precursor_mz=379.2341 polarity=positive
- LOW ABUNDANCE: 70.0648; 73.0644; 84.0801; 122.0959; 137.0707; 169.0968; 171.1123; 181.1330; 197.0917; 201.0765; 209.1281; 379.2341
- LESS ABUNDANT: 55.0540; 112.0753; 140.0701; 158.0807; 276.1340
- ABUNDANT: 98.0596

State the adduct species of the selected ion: [M+H]+
Which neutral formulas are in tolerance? C19H30N4O4 (+0.3 ppm), C19H38O3S2 (+1.6 ppm), C18H34O8 (+3.8 ppm), C20H31FN4S (+3.9 ppm), C17H35N2O5P (-4.1 ppm); 20 CHNOPSFCl formulas within 5 ppm
What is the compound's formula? C19H30N4O4
Elucidated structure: COCC1(c2noc(C3CCN(C(=O)N4CCCC4)CC3)n2)CCOCC1
Which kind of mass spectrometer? Orbitrap ID-X
CE: NCE 30%
